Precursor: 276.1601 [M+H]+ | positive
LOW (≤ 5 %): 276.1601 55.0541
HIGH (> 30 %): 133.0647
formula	C16H21NO3
smiles	Cc1ccc(C(=O)N(CCC(=O)O)CC2CC2)cc1C
instrument	Orbitrap ID-X
collision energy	30% (normalized)
